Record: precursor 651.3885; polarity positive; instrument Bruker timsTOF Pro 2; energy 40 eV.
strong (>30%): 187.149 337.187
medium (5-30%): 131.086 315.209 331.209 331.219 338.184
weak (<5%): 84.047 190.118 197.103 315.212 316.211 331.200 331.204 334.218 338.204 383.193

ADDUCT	[2M+Na]+
NEUTRAL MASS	314.1994
FORMULA	C19H26N2O2
NAME	N-{cyclopropyl[4-(2-methylpropyl)phenyl]methyl}-5-oxopyrrolidine-2-carboxamide
SMILES	CC(C)Cc1ccc(C(NC(=O)C2CCC(=O)N2)C2CC2)cc1
